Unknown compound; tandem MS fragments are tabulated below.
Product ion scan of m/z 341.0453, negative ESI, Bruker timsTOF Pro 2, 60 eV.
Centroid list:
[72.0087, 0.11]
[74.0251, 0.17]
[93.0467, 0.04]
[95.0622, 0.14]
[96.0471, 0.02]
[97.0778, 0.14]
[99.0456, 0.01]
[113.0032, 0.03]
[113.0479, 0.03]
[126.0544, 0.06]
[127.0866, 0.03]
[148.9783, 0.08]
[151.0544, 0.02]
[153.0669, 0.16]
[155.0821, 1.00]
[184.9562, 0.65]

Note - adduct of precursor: [M-H]-. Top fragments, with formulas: 184.9562 C8H3Cl2O-; 155.0821 C7H11N2O2-; 153.0669 C7H9N2O2-; 95.0622 C5H7N2-; 74.0251 C2H4NO2-. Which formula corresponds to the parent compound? C15H16Cl2N2O3. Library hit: 6-[2-(3,4-dichlorophenyl)acetyl]-octahydro-2H-pyrido[4,3-b][1,4]oxazin-3-one. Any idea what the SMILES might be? Clc1cc(CC(=O)N2CCC3OCC(=O)NC3C2)ccc1Cl.
